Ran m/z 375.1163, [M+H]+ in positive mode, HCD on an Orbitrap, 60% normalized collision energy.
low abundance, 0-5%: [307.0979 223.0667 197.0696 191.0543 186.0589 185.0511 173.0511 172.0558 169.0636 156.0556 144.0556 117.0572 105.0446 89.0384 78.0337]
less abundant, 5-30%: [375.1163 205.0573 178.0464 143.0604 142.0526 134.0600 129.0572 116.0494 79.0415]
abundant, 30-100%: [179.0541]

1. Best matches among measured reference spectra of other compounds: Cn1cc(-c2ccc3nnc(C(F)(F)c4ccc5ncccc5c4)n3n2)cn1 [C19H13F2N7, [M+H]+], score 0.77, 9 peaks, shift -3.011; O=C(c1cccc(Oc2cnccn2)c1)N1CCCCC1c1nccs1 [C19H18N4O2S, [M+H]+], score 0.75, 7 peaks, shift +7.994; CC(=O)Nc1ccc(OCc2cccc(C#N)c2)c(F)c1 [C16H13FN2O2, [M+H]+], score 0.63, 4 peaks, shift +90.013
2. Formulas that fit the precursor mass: C20H12F2N6 (-0.3 ppm), C13H22Cl2F2N4O2 (+0.6 ppm), C15H28Cl2O4S (+1.3 ppm), C17H18F4N2OS (+3.8 ppm); 75 CHNOPSFCl formulas within 5 ppm
3. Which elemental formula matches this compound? C20H12F2N6
4. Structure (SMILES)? FC(F)(c1ccc2ncccc2c1)c1nnc2ccc(-c3ccncc3)nn12
